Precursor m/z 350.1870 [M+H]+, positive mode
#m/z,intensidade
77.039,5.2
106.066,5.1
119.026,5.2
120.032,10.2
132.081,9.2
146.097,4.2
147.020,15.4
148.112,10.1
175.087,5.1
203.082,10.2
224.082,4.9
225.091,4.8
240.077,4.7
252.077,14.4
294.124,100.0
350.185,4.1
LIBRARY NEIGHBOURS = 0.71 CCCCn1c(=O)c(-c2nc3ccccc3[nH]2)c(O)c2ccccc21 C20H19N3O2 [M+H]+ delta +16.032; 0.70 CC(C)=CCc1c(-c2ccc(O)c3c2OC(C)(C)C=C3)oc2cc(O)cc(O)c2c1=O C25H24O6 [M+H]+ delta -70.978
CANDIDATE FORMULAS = C14H23N9S (0.0 ppm), C21H23N3O2 (+2.0 ppm), C12H26F3N3O5 (-7.8 ppm); 39 CHNOPSFCl formulas within 10 ppm
FORMULA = C21H23N3O2
NEUTRAL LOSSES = C4H8 (butene) to 294.124
SMILES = CC1CC1N(C(=O)c1cnc2onc(C(C)(C)C)c2c1)c1ccccc1
INSTRUMENT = Bruker timsTOF Pro 2
COLLISION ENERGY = stepped 20/40/60 eV
CCS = 187.1
